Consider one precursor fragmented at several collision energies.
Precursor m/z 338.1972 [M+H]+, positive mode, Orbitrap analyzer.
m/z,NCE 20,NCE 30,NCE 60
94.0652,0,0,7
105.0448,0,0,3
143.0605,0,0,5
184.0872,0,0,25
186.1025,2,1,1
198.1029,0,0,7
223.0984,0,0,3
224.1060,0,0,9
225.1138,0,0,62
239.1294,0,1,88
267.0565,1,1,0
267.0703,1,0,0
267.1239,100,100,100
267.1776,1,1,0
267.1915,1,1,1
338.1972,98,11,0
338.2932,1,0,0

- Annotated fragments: 267.1239 C15H15N4O+, 239.1294 C14H15N4+, 225.1138 C13H13N4+, 184.0872 C11H10N3+
- Which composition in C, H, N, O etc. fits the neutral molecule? C19H23N5O
- 2D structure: Cc1nc(-c2cccnc2)nc2c1CCC(=O)N2CCN1CCCC1
- What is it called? 4-METHYL-2-(PYRIDIN-3-YL)-8-[2-(PYRROLIDIN-1-YL)ETHYL]-5H,6H,7H,8H-PYRIDO[2,3-D]PYRIMIDIN-7-ONE
